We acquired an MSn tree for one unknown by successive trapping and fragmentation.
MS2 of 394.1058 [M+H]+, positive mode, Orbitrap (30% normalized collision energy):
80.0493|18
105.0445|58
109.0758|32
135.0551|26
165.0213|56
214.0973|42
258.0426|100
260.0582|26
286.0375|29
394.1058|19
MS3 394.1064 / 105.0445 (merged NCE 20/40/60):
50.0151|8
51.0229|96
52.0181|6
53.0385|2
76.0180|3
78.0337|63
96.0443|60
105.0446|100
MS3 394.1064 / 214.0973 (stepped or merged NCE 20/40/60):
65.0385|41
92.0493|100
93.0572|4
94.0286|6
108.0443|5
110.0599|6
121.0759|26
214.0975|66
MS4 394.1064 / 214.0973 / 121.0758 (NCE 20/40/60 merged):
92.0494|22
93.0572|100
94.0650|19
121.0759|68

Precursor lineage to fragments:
C20H17ClN5O2+, minus C14H12ClN3O2 gives C6H5N2+
C20H17ClN5O2+, minus C8H5ClN2O gives C12H12N3O+, minus C5H3NO gives C7H9N2+
Based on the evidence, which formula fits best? C20H16ClN5O2
Top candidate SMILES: O=C(NCc1cccnc1)c1cccn1Cc1noc(-c2ccc(Cl)cc2)n1
Substance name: 1-{[5-(4-CHLOROPHENYL)-1,2,4-OXADIAZOL-3-YL]METHYL}-N-[(PYRIDIN-3-YL)METHYL]-1H-PYRROLE-2-CARBOXAMIDE
